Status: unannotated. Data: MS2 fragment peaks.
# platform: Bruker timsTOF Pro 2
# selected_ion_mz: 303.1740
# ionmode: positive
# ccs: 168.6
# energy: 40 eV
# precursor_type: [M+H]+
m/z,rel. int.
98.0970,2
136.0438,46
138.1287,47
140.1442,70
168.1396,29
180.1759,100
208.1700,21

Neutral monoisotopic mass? 302.1664. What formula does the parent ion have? C14H27N2O3S+. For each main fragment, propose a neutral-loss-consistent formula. 208.1700 C13H22NO+, 180.1759 C12H22N+, 168.1396 C10H18NO+, 140.1442 C9H18N+, 138.1287 C9H16N+, 136.0438 C4H10NO2S+. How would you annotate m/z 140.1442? C9H18N+. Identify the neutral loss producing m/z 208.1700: CH5NO2S. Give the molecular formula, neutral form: C14H26N2O3S. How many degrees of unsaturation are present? 3. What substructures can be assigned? amide, sulfonamide, piperidine. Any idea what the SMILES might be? CC(C)(NS(C)(=O)=O)C(=O)N1CCC2(CCCC2)CC1. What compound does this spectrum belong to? N-(1-{8-azaspiro[4.5]decan-8-yl}-2-methyl-1-oxopropan-2-yl)methanesulfonamide.
